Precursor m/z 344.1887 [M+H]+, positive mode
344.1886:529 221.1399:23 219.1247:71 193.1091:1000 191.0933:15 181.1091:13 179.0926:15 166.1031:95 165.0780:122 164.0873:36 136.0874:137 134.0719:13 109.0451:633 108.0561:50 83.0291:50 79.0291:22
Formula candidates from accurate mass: C18H22FN5O (+1.7 ppm), C12H24F3N5O3 (-5.0 ppm), C21H21N5 (+5.0 ppm), C15H26FN5OS (-8.1 ppm); 36 CHNOPSFCl formulas within 10 ppm
Top-ranked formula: C18H22FN5O
Give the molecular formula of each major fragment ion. 193.1091 C9H13N4O+; 136.0874 C7H10N3+; 109.0451 C7H6F+
Which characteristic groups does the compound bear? amide; tertiary amine; benzene ring; aryl fluoride
2D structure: CNC(=O)c1ccc(N2CCCN(Cc3ccccc3F)CC2)nn1
Which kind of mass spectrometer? Bruker timsTOF Pro 2
Energy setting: 20/40/60 eV combined
Collision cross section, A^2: 178.0
